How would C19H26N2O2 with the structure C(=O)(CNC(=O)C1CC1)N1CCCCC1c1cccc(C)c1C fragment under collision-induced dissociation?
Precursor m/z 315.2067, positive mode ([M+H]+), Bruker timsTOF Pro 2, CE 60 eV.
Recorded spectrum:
big peaks [30-100%]: 119.0857
mid-size peaks [5-30%]: 69.0331 91.0540 105.0700 117.0699 128.0620 129.0701 130.0779 131.0856 143.0854 145.1010 158.1087
CCS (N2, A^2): 175.3
